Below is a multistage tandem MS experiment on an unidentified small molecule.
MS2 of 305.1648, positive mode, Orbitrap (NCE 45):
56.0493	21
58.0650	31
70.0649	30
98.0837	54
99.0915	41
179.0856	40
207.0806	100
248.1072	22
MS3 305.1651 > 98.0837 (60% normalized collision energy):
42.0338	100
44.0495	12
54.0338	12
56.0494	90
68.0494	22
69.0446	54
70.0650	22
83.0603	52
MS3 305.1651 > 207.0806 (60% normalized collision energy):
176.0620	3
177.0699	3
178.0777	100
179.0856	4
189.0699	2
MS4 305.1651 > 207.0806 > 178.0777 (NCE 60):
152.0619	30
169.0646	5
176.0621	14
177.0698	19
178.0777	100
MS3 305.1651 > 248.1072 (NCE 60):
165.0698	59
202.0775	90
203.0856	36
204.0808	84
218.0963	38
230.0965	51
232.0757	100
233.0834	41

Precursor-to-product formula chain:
C20H21N2O+ -(C15H11O)-> C5H10N2+
C20H21N2O+ -(C5H10N2)-> C15H11O+ -(CHO)-> C14H10+
C20H21N2O+ -(C3H7N)-> C17H14NO+
Which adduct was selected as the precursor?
[M+H]+
Candidate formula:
C20H20N2O
Structure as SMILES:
CN1CCN(c2cc3ccccc3c(=O)c3ccccc23)CC1
